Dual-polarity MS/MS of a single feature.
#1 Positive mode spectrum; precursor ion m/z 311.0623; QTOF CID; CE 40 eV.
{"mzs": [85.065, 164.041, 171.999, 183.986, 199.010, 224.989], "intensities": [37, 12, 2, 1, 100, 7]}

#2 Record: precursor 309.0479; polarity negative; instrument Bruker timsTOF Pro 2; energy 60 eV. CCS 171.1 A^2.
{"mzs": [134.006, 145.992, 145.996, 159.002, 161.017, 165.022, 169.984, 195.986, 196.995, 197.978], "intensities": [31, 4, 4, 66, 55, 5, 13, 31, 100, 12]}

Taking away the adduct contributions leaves 310.0550 from 311.0623 as [M+H]+, 310.0552 from 309.0479 as [M-H]-.
1. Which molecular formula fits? C14H15ClN2O2S
2. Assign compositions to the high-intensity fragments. from the [M+H]+ precursor, 224.989 C9H6ClN2OS+; 199.010 C8H8ClN2S+; 164.041 C8H8N2S+; 85.065 C5H9O+
3. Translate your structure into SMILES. Cc1ccc(Cl)c2sc(NC(=O)C3OCCC3C)nc12
